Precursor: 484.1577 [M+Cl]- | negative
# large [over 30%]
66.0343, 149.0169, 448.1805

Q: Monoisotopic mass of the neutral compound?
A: 449.1885
Q: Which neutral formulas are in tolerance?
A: C24H27N5O2S (-0.6 ppm), C18H30Cl2FN7O (+2.2 ppm), C23H32ClN3O2S (-4.6 ppm); 85 CHNOPSFCl formulas within 5 ppm
Q: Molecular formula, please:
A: C24H27N5O2S
Q: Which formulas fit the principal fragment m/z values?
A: 448.1805 C24H26N5O2S-; 66.0343 C4H4N-
Q: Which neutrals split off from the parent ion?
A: ClH (hydrogen chloride) to 448.1805
Q: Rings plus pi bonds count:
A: 14
Q: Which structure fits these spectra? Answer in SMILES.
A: O=C(c1cc(-c2cccs2)[nH]n1)N1CCCN(C2CCN(Cc3ccccc3)C2=O)CC1
Q: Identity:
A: 1-BENZYL-3-{4-[3-(THIOPHEN-2-YL)-1H-PYRAZOLE-5-CARBONYL]-1,4-DIAZEPAN-1-YL}PYRROLIDIN-2-ONE
Q: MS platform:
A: Orbitrap ID-X
Q: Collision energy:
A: stepped or merged NCE 15/20/60
